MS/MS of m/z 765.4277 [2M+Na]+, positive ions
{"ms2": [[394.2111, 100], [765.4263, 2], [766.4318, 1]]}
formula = C21H29N3O3
precursor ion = C42H58N6NaO6+
fragments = 394.2111 C21H29N3NaO3+
instrument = Bruker timsTOF Pro 2
collision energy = 20 eV
ccs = 269.7
